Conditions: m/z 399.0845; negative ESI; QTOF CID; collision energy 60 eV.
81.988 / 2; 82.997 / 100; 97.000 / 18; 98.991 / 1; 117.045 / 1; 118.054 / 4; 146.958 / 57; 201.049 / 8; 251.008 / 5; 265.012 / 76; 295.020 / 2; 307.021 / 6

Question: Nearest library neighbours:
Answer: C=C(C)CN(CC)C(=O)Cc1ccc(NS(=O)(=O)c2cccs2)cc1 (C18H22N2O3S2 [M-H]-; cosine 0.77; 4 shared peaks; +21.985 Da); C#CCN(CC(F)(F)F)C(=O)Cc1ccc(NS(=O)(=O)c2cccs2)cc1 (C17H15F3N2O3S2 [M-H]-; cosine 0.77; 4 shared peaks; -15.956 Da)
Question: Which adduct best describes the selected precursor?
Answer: [M-H]-
Question: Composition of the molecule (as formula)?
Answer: C20H20N2O3S2
Question: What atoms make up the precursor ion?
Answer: C20H19N2O3S2-
Question: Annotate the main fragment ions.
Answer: 307.021 C13H11N2O3S2-, 146.958 C4H3O2S2-, 82.997 C4H3S-
Question: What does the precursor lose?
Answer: C7H8 (toluene) to 307.021
Question: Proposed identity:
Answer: N-(2-phenylethyl)-2-[4-(thiophene-2-sulfonamido)phenyl]acetamide
Question: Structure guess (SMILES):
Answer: O=C(Cc1ccc(NS(=O)(=O)c2cccs2)cc1)NCCc1ccccc1
